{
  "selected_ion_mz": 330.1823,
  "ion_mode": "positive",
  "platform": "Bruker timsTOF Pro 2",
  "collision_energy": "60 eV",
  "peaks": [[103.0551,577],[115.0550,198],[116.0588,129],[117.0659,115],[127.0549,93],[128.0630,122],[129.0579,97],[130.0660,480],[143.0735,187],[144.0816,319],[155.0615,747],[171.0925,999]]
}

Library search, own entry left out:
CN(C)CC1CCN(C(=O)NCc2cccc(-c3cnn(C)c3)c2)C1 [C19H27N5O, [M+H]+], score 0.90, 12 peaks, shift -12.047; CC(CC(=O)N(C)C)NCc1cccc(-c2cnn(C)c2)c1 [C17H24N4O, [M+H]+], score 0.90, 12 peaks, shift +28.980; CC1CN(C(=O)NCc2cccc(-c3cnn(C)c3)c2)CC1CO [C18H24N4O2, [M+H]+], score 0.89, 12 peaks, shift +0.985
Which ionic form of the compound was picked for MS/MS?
[M+H]+
Monoisotopic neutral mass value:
329.1739
Give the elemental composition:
C18H23N3O3
Structure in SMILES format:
COC1(C(=O)NCc2cccc(-c3cnn(C)c3)c2)CCOCC1
